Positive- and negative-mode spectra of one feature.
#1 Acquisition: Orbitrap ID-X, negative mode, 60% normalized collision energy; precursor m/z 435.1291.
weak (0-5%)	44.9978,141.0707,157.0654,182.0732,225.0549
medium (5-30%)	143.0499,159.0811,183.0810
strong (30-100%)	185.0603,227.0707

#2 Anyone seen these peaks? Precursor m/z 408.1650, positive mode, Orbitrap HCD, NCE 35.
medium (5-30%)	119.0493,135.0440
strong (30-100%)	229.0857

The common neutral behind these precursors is 390.1309 from 435.1291 as [M+HCOO]-, 390.1312 from 408.1650 as [M+NH4]+.
Question: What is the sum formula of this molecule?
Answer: C20H22O8
Question: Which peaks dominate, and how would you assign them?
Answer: from the [M+HCOO]- precursor, 227.0707 C14H11O3-; 183.0810 C13H11O-; 143.0499 C10H7O-
Question: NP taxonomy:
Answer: Shikimates and Phenylpropanoids; Stilbenoids; Monomeric stilbenes
Question: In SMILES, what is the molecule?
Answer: OCC1OC(Oc2cc(O)cc(C=Cc3ccc(O)cc3)c2)C(O)C(O)C1O
Question: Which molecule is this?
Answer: Resveratrol 3-Glucoside
